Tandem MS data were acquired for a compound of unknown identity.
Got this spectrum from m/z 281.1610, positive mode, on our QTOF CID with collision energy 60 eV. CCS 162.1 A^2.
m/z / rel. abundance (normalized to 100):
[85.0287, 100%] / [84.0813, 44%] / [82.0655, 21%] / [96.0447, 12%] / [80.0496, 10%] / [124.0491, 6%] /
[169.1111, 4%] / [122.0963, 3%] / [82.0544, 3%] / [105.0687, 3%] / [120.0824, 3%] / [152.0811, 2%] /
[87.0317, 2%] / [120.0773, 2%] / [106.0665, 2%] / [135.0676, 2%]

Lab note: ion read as [M+H]+, so M = 281.1610 - 1.0073 = 280.1537 Da.
There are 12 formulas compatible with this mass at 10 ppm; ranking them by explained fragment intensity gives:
C13H20N4O3 +0.7 ppm, 100%
C11H19F3N4O +9.4 ppm, 92%
C11H25N2O4P -5.2 ppm, 85%
Most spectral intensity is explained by C13H20N4O3; it sits at +0.7 ppm with RDBE 6.
Fragments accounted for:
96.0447 C5H6NO+, loss of C8H15N3O2
85.0287 C4H5O2+, loss of C9H16N4O
84.0813 C5H10N+, loss of C8H11N3O3; tetrahydropyridinium (piperidine type)
82.0655 C5H8N+, loss of C8H13N3O3
80.0496 C5H6N+, loss of C8H15N3O3
Substructures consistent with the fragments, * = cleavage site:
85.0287 *OC1CC1C(*)=O
84.0813 *C1CCN(*)CC1
82.0655 *C1CCN(*)CC1
80.0496 *C1CCN(*)CC1
Spectrum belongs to 4-[1-(2-ethoxycyclopropanecarbonyl)piperidin-4-yl]-4,5-dihydro-1H-1,2,4-triazol-5-one (C13H20N4O3); structure given as CCOC1CC1C(=O)N1CCC(n2cn[nH]c2=O)CC1.
